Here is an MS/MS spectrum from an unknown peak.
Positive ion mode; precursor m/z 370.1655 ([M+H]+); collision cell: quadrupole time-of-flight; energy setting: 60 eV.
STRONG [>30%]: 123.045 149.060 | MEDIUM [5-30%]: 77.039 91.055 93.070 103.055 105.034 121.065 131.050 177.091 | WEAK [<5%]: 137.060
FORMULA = C21H23NO5
SMILES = CC(C)(C(=O)NCc1ccc2c(c1)OCCO2)c1ccc2c(c1)OCCO2
NAME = 2-(2,3-dihydro-1,4-benzodioxin-6-yl)-N-[(2,3-dihydro-1,4-benzodioxin-6-yl)methyl]-2-methylpropanamide
